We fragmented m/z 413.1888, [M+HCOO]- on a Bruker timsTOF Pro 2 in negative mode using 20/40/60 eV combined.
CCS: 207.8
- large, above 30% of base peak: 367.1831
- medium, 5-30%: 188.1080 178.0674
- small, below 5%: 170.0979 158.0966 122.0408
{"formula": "C22H25FN2O2", "smiles": "CC(C(=O)NCc1ccc(F)cc1)N1CC2(CCOCC2)c2ccccc21"}
